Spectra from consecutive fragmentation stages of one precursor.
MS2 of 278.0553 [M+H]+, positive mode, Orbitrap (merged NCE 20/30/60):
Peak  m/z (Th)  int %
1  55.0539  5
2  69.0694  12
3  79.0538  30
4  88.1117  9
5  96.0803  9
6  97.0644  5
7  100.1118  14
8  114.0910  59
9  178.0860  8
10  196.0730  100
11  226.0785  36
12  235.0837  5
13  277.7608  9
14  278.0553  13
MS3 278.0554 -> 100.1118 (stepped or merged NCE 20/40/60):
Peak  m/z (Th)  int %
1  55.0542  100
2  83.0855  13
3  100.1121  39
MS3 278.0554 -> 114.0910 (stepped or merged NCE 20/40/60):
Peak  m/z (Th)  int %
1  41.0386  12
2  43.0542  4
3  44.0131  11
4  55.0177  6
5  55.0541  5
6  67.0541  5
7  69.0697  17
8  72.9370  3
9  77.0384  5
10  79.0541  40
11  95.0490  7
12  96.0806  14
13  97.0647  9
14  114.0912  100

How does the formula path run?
C6H18NO7P2+ -(H4O7P2)-> C6H14N+
C6H18NO7P2+ -(H6O6P2)-> C6H12NO+
Q: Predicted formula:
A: C6H17NO7P2
Q: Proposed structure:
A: OP(=O)(O)C(O)(CCCCCN)P(=O)(O)O
Q: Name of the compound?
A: Neridronic acid
